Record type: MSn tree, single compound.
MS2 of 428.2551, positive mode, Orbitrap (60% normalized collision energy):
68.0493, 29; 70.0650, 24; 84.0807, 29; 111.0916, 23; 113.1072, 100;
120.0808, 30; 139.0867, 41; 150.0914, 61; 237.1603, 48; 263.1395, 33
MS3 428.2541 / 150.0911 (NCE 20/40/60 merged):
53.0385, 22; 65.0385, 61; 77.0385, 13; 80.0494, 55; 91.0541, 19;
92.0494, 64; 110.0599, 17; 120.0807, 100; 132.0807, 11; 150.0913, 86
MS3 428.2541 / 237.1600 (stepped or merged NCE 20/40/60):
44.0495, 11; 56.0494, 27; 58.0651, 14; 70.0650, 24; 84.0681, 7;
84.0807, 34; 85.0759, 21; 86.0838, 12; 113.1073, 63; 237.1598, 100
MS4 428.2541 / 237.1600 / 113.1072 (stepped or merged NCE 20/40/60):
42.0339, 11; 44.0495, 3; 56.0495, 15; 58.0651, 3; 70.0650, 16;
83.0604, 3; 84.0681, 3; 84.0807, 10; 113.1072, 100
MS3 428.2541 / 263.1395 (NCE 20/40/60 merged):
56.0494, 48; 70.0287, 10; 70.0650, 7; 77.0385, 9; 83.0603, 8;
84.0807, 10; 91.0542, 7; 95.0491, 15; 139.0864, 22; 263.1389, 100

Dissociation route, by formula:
C24H34N3O4+, minus C15H22N2O3 gives C9H12NO+
C24H34N3O4+, minus C11H13NO2 gives C13H21N2O2+, minus C7H8O2 gives C6H13N2+
C24H34N3O4+, minus C10H15NO gives C14H19N2O3+
{"adduct": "[M+H]+", "formula": "C24H33N3O4", "smiles": "COc1ccccc1OCCN1CCN(C(=O)CC2(n3cccc3)CCOCC2)CC1", "name": "EiM08-39186"}
